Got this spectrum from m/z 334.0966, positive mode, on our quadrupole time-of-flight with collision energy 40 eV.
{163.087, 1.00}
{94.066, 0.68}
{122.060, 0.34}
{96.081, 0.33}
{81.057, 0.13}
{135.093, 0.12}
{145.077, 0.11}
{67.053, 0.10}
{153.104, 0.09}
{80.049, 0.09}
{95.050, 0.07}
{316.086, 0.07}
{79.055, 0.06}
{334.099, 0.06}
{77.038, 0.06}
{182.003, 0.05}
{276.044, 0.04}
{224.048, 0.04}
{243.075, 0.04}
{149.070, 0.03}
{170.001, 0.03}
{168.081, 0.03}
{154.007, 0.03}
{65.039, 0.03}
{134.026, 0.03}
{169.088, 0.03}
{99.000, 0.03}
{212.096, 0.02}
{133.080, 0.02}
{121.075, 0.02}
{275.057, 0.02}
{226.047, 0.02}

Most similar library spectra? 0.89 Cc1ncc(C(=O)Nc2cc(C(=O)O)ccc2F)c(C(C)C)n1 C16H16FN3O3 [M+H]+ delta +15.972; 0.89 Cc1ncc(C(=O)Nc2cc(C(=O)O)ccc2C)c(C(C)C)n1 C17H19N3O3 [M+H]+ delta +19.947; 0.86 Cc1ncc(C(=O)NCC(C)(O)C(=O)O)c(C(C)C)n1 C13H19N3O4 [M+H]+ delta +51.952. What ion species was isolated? [M+H]+. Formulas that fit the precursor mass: C9H16ClN9OS (+1.9 ppm), C16H16ClN3O3 (+3.9 ppm), C12H22Cl2FNO4 (-5.0 ppm), C14H20FNO3S2 (+7.4 ppm); 74 CHNOPSFCl formulas within 10 ppm. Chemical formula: C16H16ClN3O3. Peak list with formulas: 316.086 C16H15ClN3O2+, 163.087 C9H11N2O+, 145.077 C9H9N2+, 122.060 C7H8NO+, 95.050 C6H7O+, 94.066 C6H8N+, 79.055 C6H7+, 77.038 C6H5+. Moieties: carboxylic acid; amide; benzene ring; pyrimidine; aryl chloride. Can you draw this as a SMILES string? Cc1ncc(C(=O)Nc2ccc(Cl)c(C(=O)O)c2)c(C(C)C)n1.
